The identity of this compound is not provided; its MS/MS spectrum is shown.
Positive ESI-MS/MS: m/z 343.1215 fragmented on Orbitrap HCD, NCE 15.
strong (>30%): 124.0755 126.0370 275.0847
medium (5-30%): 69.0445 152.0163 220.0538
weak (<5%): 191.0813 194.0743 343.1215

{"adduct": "[M+H]+", "formula": "C17H18N4O2S", "smiles": "O(C)c1ccccc1NC(=O)NCC(c1cccs1)n1cccn1"}
